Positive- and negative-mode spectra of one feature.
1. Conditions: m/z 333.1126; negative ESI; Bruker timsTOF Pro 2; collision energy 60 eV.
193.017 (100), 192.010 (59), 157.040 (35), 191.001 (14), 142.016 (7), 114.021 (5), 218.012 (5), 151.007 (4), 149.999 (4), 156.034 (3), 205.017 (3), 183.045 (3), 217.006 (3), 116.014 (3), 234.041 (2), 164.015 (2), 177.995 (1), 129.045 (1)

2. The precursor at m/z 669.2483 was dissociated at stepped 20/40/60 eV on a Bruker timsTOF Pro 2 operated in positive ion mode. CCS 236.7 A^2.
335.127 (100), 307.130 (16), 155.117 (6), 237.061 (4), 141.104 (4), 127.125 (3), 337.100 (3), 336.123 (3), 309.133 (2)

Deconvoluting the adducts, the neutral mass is 334.1199 from 333.1126 as [M-H]-, 334.1205 from 669.2483 as [2M+H]+.
{"formula": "C16H19ClN4O2", "fragments": "from the [M-H]- precursor, 218.012 C10H5ClN3O-; 193.017 C9H6ClN2O-; 191.001 C9H4ClN2O-; 157.040 C9H5N2O-; 114.021 C7H2N2-", "smiles": "CC(C)N1CCN(Cc2nc3ccc(Cl)cc3c(=O)[nH]2)CC1=O"}
